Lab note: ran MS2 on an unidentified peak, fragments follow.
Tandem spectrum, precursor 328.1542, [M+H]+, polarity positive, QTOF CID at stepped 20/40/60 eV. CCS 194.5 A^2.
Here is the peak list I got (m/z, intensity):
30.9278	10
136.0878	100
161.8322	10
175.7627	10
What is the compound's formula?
C19H21NO4
Report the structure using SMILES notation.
CC1CCN(C(=O)Cc2ccc(C(=O)O)cc2)C(c2ccco2)C1
